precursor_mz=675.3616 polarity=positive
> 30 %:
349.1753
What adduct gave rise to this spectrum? [2M+Na]+
Neutral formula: C17H22N6O
Can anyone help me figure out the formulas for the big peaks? 349.1753 C17H22N6NaO+
Instrument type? Bruker timsTOF Pro 2
Which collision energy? 40 eV
CCS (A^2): 256.1
